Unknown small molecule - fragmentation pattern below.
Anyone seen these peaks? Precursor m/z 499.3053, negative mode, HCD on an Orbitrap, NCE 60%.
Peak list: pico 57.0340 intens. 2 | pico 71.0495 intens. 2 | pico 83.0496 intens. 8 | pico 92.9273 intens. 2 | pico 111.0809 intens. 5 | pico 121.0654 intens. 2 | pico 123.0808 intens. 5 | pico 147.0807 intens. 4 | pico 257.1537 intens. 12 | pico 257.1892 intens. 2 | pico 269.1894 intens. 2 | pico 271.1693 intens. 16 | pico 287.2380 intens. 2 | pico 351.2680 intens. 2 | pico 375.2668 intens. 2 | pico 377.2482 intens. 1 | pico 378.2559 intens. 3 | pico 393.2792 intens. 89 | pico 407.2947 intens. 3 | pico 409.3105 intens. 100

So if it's [M+HCOO]-, the molecule itself is 499.3053 - 44.9982 = 454.3071 Da.
30 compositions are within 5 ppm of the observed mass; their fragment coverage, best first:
C30H43FS +0.3 ppm, 99%
C23H43N4O3P -0.4 ppm, 99%
C22H39FN6O3 +0.7 ppm, 99%
C29H42O4 -2.7 ppm, 99%
Result: C29H42O4 (-2.7 ppm, RDBE 9). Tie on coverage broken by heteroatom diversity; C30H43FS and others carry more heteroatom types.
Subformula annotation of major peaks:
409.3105 C28H41O2-, loss of C2H2O4
393.2792 C27H37O2-, loss of C3H6O4
271.1693 C18H23O2-, loss of C12H20O4
257.1537 C17H21O2-, loss of C13H22O4
83.0496 C5H7O-, loss of C25H36O5
Each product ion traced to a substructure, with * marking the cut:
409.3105 *C(C)C(=C)CCC(C)C1CCC2C3=C(C(=O)CC21C)C1(C)CCC(=O)C(C)C1CC3
271.1693 *CC1C2=C(C(=O)CC1(*)C)C1(C)CCC(=O)C(C)C1CC2
257.1537 *C1C2=C(C(=O)CC1(*)C)C1(C)CCC(=O)C(C)C1CC2
Result: Antcin A | C29H42O4 | C=C(CCC(C)C1CCC2C3=C(C(=O)CC21C)C1(C)CCC(=O)C(C)C1CC3)C(C)C(=O)O
Which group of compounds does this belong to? Steroids and steroid derivatives
Taxa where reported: Taiwanofungus camphoratus
